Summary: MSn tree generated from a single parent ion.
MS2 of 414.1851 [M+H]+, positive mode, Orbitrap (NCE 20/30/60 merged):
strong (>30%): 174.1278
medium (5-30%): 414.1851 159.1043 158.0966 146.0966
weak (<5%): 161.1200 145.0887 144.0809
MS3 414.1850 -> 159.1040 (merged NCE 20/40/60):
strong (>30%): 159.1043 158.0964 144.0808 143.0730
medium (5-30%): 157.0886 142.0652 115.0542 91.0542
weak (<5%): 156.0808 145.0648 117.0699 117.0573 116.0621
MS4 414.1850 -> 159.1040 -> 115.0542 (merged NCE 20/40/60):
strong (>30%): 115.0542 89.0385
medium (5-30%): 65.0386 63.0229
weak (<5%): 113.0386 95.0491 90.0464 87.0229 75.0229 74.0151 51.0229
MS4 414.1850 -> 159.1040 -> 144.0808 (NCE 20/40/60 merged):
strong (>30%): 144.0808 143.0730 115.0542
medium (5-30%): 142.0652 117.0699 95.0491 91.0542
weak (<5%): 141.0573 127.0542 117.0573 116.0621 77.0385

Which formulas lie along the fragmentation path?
C22H28N3O3S+ -(C11H15N2O3S)-> C11H13N+ -(C2H6N)-> C9H7+
C22H28N3O3S+ -(C11H15N2O3S)-> C11H13N+ -(CH3)-> C10H10N+
Which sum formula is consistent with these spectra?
C22H27N3O3S
Structure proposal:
Cc1cc(C)c2c(c1)N(CC(=O)N1c3ccc(S(N)(=O)=O)cc3CC1C)CCC2
